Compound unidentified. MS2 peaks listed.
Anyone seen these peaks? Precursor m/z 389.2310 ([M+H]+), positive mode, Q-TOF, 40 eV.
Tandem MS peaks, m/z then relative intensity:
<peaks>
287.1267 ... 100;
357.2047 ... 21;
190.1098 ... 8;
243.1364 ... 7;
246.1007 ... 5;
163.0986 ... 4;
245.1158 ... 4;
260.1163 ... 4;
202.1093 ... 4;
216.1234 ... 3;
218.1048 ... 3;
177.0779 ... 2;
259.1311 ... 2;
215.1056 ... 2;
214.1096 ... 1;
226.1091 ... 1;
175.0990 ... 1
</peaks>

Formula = C19H28N6O3
Smiles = COCCn1c(=O)c2c(nc(-n3nc(C)cc3C)n2CCC(C)C)n(C)c1=O
